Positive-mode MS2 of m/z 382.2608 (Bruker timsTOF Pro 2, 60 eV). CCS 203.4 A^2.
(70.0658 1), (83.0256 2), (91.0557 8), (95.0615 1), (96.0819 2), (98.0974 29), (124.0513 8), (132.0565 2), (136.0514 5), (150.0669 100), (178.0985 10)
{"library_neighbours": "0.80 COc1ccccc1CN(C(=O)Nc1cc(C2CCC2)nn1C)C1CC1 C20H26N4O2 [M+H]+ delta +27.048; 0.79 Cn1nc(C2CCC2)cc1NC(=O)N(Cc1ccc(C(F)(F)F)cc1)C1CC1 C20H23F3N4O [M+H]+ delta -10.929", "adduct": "[M+H]+", "candidate_formulas": "C22H31N5O (+1.7 ppm), C18H37ClFN3O2 (-6.1 ppm), C19H35N5OS (-7.1 ppm); 23 CHNOPSFCl formulas within 10 ppm", "formula": "C22H31N5O", "precursor_ion": "C22H32N5O+", "diagnostic_ions": "91.0557 = benzyl/tropylium", "smiles": "CN1CCC(N(Cc2ccccc2)C(=O)Nc2cc(C3CCC3)nn2C)CC1"}
